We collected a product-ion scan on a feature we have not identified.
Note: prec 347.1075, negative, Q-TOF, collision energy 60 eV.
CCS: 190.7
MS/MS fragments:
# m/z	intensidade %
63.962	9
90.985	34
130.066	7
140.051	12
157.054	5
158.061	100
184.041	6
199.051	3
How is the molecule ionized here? [M-H]-. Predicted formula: C17H20N2O4S. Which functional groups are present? amide, phenol, benzene ring, pyridine. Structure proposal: c1(O)nc2ccccc2c(C)c1C(=O)N1CCC(C)S(=O)(=O)CC1.
